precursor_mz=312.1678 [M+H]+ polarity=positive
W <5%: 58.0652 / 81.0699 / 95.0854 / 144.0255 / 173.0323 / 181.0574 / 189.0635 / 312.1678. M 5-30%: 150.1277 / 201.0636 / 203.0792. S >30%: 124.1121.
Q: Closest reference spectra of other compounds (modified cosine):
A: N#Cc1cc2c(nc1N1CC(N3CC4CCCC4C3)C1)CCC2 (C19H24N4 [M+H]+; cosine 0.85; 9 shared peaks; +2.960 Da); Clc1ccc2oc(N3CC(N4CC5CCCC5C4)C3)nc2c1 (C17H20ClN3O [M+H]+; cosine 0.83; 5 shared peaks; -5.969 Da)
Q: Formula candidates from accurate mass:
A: C10H22FN5O5 (+0.1 ppm), C14H17N9 (-0.5 ppm), C16H20F3N3 (-1.3 ppm), C11H26FN5S2 (-2.7 ppm), C13H21N5O4 (+3.8 ppm); 11 CHNOPSFCl formulas within 5 ppm
Q: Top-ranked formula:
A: C16H20F3N3
Q: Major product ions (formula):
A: 203.0792 C9H10F3N2+; 201.0636 C9H8F3N2+; 181.0574 C9H7F2N2+; 150.1277 C10H16N+; 124.1121 C8H14N+
Q: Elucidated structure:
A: N1(C2CN(c3ncccc3C(F)(F)F)C2)CC2CCCC2C1
Q: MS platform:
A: Orbitrap ID-X
Q: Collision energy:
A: NCE 45
